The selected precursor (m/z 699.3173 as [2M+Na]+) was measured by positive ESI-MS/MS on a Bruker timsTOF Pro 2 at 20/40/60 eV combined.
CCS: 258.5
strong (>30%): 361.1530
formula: C20H22N2O3
rdbe: 11
